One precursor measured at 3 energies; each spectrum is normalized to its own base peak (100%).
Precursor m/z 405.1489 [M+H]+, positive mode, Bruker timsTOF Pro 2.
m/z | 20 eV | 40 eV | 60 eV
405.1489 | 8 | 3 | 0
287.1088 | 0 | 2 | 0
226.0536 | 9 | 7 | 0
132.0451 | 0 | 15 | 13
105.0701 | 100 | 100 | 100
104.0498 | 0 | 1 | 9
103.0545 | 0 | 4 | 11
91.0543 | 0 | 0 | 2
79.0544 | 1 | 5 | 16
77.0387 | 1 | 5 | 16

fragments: 132.0451 C8H6NO+; 105.0701 C8H9+; 103.0545 C8H7+; 79.0544 C6H7+; 77.0387 C6H5+
formula: C20H24N2O5S
smiles: CCS(=O)(=O)NCc1ccc(C(=O)N(CC(=O)O)Cc2ccc(C)cc2)cc1
